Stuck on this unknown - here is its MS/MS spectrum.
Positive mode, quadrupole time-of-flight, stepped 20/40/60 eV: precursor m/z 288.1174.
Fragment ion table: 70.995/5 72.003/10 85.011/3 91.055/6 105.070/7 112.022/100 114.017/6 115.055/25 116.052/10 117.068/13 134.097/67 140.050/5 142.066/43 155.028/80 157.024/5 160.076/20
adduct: [M+H]+
formula: C15H17N3OS
smiles: s1cc(C)nc1CNC(=O)N1CCc2ccccc2C1
